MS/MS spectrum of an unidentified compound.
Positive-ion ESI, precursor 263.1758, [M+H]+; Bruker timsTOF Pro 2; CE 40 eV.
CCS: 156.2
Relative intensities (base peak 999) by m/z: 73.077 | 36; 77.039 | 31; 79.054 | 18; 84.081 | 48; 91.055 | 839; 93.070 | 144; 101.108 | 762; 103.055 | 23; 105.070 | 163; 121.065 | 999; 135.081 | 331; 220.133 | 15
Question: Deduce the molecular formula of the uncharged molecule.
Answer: C15H22N2O2
Question: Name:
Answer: 1-(1,4-diazepan-1-yl)-3-(2-methoxyphenyl)propan-1-one
Question: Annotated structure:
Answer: c1cccc(OC)c1CCC(=O)N1CCCNCC1
